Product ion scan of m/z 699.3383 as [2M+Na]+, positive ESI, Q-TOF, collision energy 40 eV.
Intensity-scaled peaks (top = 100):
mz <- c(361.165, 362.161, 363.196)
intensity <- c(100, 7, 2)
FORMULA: C19H22N4O2
